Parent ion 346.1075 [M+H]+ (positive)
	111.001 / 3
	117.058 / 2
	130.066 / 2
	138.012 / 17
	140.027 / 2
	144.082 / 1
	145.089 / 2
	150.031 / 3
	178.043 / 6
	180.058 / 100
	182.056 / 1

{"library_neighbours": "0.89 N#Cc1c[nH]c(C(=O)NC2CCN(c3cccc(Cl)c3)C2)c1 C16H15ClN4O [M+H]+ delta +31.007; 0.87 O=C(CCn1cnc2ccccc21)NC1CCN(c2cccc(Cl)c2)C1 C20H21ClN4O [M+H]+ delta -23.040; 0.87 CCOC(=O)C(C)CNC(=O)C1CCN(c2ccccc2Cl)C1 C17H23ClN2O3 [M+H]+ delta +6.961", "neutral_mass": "345.0993", "formula": "C16H16ClN5O2", "smiles": "NC(=O)c1nccnc1C(=O)NC1CCN(c2ccc(Cl)cc2)C1", "instrument": "Bruker timsTOF Pro 2", "collision_energy": "40 eV", "ccs": "177.8"}
